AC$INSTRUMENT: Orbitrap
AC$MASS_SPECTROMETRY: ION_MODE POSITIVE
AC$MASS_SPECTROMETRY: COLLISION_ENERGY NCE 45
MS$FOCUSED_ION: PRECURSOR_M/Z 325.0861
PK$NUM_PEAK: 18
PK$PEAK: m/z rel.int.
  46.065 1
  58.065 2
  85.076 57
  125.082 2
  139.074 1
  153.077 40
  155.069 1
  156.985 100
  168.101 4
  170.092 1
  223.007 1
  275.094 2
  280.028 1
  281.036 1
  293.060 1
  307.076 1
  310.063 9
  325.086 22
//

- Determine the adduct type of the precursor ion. [M+H]+
- Proposed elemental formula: C14H14ClFN4O2
- What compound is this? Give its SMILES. c1cc(F)cc(Cl)c1C(=O)Nc1cnc(OC)nc1N(C)C
